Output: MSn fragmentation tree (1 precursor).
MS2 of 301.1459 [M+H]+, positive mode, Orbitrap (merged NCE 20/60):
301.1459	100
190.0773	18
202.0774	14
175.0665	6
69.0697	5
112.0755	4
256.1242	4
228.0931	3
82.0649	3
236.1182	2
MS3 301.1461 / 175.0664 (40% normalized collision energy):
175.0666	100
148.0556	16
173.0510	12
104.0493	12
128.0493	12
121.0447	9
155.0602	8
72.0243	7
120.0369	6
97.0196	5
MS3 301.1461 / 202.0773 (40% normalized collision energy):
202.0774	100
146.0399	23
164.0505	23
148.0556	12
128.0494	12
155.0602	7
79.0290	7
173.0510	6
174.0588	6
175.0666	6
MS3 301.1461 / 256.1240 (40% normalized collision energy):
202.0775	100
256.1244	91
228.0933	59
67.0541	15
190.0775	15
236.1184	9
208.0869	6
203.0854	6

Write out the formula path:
C16H18FN4O+, minus C6H10N2O gives C10H8FN2+
C16H18FN4O+, minus C5H9NO gives C11H9FN3+
C16H18FN4O+, minus CH3NO gives C15H15FN3+
{"formula": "C16H17FN4O", "smiles": "c1(-c2ncnc(NC(=O)C3CCNCC3)c2F)ccccc1"}
